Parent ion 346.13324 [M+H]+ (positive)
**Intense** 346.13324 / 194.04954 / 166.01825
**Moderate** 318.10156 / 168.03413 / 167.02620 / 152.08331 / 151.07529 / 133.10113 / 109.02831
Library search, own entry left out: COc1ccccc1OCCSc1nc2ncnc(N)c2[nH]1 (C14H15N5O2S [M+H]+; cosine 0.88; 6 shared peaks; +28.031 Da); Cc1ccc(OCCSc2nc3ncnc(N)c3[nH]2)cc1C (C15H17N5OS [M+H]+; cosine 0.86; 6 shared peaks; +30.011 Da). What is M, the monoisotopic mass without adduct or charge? 345.1259. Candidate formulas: C16H19N5O2S (+0.1 ppm), C24H15N3 (-1.8 ppm), C13H26ClFNO4P (-3.6 ppm), C10H22Cl2FN7O (+3.7 ppm); 31 CHNOPSFCl formulas within 5 ppm. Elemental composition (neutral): C16H19N5O2S. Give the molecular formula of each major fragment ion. 194.04954 C7H8N5S+, 166.01825 C5H4N5S+, 151.07529 C9H11O2+. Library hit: 8-{[2-(4-propoxyphenoxy)ethyl]sulfanyl}-9H-purin-6-amine. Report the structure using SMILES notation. CCCOc1ccc(OCCSc2nc3ncnc(N)c3[nH]2)cc1. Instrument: Orbitrap ID-X. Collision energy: NCE 30.
